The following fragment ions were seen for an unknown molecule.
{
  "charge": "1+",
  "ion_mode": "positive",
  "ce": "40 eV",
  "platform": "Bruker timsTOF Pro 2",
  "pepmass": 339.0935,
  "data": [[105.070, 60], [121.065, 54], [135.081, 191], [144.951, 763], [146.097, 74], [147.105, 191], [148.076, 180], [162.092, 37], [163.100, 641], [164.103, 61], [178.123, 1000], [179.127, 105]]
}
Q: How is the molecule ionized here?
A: [M+H]+
Q: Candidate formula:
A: C16H19ClN2O2S
Q: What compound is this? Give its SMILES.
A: COc1ccc(C(CN(C)C)NC(=O)c2sccc2Cl)cc1
Q: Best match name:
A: 3-chloro-N-[2-(dimethylamino)-1-(4-methoxyphenyl)ethyl]thiophene-2-carboxamide
